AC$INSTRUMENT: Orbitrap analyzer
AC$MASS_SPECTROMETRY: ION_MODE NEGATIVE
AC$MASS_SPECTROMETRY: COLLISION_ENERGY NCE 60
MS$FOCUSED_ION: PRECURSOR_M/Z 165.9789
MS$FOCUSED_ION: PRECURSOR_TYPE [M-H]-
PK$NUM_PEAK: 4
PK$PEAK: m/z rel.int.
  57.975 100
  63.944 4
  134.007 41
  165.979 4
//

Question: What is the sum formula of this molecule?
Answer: C7H5NS2
Question: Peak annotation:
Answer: 134.007 C7H4NS-
Question: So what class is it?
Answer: Benzothiazoles
Question: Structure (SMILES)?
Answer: Sc1nc2ccccc2s1
Question: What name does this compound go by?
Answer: 2-mercaptobenzothiazole
